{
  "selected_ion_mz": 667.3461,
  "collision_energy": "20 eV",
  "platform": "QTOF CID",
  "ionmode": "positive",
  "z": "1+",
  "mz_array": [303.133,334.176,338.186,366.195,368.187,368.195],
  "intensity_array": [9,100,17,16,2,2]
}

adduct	[2M+H]+
neutral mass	333.1689
precursor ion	C34H47N6O8+
fragments	334.176 C17H24N3O4+; 303.133 C16H19N2O4+
formula	C17H23N3O4
rdbe	8
groups	amide; lactam; methoxy; benzene ring
name	2-{N-ethyl-1-[1-(4-methoxyphenyl)-5-oxopyrrolidin-3-yl]formamido}-N-methylacetamide
smiles	CCN(CC(=O)NC)C(=O)C1CC(=O)N(c2ccc(OC)cc2)C1
